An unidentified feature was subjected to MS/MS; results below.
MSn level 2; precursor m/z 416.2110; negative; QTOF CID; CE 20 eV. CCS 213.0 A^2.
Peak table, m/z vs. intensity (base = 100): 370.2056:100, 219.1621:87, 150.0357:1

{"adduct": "[M+HCOO]-", "neutral_losses": "CH2O2 (formic acid from the adduct) to 370.2056", "formula": "C20H26FN5O", "smiles": "Cc1cc(N2CCN(C(=O)NCc3ccc(F)cc3)CC2)nc(C(C)C)n1"}
